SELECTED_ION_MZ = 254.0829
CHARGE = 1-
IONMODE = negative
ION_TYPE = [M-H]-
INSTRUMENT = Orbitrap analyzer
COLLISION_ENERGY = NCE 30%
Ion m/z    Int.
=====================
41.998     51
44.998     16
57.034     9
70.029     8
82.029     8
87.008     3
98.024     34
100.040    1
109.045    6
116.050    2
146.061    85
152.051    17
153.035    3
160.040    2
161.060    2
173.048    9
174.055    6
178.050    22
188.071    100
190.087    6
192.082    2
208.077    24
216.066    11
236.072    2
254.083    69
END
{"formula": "C12H14FNO4", "smiles": "Cc1ccc(F)c(C(=O)NCC(C)(O)C(=O)O)c1"}
